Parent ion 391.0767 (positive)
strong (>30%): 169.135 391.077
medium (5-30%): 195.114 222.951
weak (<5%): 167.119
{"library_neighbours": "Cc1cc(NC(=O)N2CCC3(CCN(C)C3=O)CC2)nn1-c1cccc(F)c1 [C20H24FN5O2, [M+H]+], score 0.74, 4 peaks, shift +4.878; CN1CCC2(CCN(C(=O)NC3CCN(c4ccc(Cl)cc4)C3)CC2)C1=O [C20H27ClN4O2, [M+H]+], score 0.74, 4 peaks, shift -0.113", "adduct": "[M+H]+", "formula": "C17H19BrN4O2", "smiles": "CN1CCC2(CCN(C(=O)c3c[nH]c4ncc(Br)cc34)CC2)C1=O", "instrument": "Bruker timsTOF Pro 2", "collision_energy": "20 eV", "ccs": "184.5"}
